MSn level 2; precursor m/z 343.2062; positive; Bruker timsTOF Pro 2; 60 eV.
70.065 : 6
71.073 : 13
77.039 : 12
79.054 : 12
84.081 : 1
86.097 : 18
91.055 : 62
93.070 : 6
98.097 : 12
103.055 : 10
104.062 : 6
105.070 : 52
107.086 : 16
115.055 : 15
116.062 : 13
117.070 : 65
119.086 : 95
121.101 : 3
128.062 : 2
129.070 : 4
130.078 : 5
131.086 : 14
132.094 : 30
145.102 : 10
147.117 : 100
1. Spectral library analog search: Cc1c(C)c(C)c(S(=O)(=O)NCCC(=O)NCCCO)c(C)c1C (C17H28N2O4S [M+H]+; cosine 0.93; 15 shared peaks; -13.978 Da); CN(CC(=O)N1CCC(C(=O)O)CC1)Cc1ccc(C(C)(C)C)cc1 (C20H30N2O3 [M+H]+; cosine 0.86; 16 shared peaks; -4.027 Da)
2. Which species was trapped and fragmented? [M+H]+
3. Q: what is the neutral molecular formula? C17H30N2O3S
4. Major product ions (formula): 147.117 C11H15+; 132.094 C10H12+; 86.097 C5H12N+
5. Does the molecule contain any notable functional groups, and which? alcohol; tertiary amine; sulfonamide; benzene ring
6. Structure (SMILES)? Cc1c(C)c(C)c(S(=O)(=O)NCC(C)(O)CN(C)C)c(C)c1C
